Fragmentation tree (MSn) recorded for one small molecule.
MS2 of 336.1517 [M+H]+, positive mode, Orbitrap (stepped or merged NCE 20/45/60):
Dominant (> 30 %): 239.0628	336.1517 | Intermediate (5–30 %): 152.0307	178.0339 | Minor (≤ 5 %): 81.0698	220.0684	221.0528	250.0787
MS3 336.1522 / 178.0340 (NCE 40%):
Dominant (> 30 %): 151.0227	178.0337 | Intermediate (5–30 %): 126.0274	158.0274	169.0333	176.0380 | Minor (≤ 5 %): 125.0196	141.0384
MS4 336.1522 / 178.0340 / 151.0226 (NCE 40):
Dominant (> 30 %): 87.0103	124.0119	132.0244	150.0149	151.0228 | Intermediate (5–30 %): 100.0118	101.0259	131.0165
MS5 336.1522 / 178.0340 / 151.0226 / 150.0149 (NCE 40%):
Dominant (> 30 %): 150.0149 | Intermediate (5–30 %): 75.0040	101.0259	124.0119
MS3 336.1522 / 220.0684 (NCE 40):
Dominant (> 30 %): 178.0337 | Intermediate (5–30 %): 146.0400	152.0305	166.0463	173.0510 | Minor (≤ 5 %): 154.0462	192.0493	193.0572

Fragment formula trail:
C17H20F2N3O2+, minus C8H16NO2 gives C9H4F2N2+, minus CHN gives C8H3F2N+, minus H gives C8H2F2N+
C17H20F2N3O2+, minus C6H12O2 gives C11H8F2N3+
{"formula": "C17H19F2N3O2", "smiles": "Cc1cc(C(=O)NCC2CCCOC2)nn1-c1ccc(F)cc1F"}
